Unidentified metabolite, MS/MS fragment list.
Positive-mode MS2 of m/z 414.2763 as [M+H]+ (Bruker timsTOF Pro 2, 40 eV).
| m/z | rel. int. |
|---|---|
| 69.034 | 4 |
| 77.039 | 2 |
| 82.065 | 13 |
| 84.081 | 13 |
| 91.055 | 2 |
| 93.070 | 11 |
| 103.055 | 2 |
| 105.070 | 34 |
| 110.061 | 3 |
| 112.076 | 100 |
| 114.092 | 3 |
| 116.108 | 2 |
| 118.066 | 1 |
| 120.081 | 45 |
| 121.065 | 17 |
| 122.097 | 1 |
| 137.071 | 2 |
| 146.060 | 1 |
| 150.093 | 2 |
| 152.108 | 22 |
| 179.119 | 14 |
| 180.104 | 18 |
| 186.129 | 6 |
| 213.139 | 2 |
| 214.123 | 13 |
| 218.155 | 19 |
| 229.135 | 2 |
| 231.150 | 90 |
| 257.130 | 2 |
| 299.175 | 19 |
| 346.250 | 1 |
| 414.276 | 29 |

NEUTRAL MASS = 413.2678
PRECURSOR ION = C24H36N3O3+
FRAGMENTS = 231.150 C14H19N2O+; 120.081 C8H10N+; 112.076 C6H10NO+
DIAGNOSTIC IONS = 84.081 = tetrahydropyridinium (piperidine type)
FORMULA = C24H35N3O3
RDBE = 9
GROUPS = amide, tertiary amine, benzene ring, piperidine, morpholine
SMILES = CC1CN(Cc2ccccc2CNC(=O)C2CCN(C(=O)C3CC3)CC2)CC(C)O1
